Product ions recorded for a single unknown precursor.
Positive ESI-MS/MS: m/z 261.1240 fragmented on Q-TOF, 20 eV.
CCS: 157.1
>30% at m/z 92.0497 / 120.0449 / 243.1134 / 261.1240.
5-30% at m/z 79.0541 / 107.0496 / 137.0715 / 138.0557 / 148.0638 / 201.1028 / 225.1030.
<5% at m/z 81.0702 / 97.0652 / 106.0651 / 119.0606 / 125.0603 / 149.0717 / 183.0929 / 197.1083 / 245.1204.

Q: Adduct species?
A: [M+H]+
Q: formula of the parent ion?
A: C14H17N2O3+
Q: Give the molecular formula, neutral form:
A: C14H16N2O3
Q: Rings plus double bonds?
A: 8
Q: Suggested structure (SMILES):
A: N(C(=O)c1cc(C)ccn1)C1CC1C1CC1C(=O)O
Q: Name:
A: (1RS,1'RS&,2RS,2'RS&)-2'-(4-methylpyridine-2-amido)-[1,1'-bi(cyclopropane)]-2-carboxylic acid
